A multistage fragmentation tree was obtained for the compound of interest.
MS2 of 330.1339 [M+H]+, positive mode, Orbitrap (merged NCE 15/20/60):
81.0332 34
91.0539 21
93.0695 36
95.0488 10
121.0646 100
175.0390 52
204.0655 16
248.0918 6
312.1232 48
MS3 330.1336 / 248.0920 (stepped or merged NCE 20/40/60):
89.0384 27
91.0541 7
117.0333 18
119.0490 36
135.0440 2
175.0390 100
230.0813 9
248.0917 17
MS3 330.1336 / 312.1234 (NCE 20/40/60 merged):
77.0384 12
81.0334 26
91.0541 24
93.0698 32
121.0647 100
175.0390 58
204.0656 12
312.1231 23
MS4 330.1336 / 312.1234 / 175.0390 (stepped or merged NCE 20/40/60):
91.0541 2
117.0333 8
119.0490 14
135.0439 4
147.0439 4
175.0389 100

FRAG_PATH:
C18H20NO5+, minus C5H6O gives C13H14NO4+
C18H20NO5+, minus H2O gives C18H18NO4+, minus C8H11NO gives C10H7O3+
Formula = C18H19NO5
Smiles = COc1cccc2cc(C(=O)NCC(C)(O)Cc3ccco3)oc12
